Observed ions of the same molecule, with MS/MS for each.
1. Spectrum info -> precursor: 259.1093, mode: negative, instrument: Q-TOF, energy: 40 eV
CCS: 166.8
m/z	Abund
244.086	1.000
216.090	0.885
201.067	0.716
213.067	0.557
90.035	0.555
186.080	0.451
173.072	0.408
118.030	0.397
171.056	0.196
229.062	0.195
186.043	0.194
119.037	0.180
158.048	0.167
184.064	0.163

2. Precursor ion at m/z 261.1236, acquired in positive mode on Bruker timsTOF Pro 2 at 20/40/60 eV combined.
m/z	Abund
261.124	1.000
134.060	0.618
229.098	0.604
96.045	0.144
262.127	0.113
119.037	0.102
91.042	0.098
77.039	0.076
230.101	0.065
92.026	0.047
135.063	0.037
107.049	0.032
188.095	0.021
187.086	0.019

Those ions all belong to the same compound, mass 260.1166 from 259.1093 as [M-H]-, 260.1163 from 261.1236 as [M+H]+.
Formula: C14H16N2O3
Fragments: from the [M-H]- precursor, 244.086 C13H12N2O3-, 216.090 C12H12N2O2-, 213.067 C12H9N2O2-, 201.067 C11H9N2O2-, 186.080 C11H10N2O-
Smiles: COCCc1cc(=O)[nH]c(-c2cccc(OC)c2)n1
